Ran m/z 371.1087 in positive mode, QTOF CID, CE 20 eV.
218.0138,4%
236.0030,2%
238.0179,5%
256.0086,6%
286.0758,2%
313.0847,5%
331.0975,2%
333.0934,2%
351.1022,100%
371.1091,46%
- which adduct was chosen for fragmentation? [M+H]+
- Formulas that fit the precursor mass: C9H16F6N6OS (+1.0 ppm), C16H17ClF2N4O2 (+1.7 ppm), C15H25Cl2FN2OS (-9.3 ppm), C8H18ClF3N6O5 (+9.4 ppm), C14H19ClN6O2S (+9.6 ppm); 137 CHNOPSFCl formulas within 10 ppm
- What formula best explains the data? C16H17ClF2N4O2
- Write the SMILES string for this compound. CCC1CN(C(=O)c2cnn(-c3ncccc3Cl)c2C(F)F)CC1O
